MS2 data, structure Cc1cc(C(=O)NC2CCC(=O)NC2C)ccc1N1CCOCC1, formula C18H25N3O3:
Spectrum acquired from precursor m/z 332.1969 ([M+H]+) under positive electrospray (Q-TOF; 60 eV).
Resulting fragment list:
mz:117.0576 ab:1000 = C8H7N+; mz:204.1021 ab:849 = C12H14NO2+; mz:132.0808 ab:538 = C9H10N+; mz:91.0547 ab:438 = C7H7+; mz:105.0704 ab:365; mz:130.0656 ab:349 = C9H8N+; mz:160.0758 ab:313 = C10H10NO+; mz:131.0732 ab:277 = C9H9N+
mz:120.0809 ab:182 = C8H10N+; mz:77.0387 ab:181 = C6H5+; mz:146.0968 ab:167 = C10H12N+; mz:79.0546 ab:163 = C6H7+
